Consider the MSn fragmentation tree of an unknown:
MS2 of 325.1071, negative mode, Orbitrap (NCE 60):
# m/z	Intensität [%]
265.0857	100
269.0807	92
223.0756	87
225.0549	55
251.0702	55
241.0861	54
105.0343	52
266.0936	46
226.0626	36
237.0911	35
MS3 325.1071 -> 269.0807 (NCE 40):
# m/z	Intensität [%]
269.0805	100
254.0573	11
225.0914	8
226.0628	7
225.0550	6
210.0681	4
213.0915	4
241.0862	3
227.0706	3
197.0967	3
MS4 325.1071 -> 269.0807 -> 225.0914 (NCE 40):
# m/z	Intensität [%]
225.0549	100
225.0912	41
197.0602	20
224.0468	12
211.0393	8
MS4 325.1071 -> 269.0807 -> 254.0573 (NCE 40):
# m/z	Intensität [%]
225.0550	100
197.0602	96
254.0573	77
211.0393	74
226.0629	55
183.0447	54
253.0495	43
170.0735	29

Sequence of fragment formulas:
C19H17O5- -(C3H4O)-> C16H13O4- -(CO2)-> C15H13O2-
C19H17O5- -(C3H4O)-> C16H13O4- -(CH3)-> C15H10O4-
Ion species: [M-H]-. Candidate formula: C19H18O5. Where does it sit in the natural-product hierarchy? Polyketides; Aromatic polyketides. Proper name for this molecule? Unguinol. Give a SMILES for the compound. O1C(=O)c2c(C)cc(O)cc2Oc2c(C(C)=CC)cc(O)c(C)c21.
